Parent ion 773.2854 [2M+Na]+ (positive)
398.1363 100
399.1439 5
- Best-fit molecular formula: C18H22ClN5O2
- MS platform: Bruker timsTOF Pro 2
- Which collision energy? 20 eV
- CCS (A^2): 284.8
